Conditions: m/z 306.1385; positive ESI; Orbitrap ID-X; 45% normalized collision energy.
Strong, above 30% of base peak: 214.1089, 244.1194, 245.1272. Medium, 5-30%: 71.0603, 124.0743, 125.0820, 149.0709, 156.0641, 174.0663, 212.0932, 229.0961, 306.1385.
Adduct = [M+H]+
Formula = C14H19N5OS
Smiles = CCSC(C)c1nc(N)nc(Nc2ccccc2OC)n1
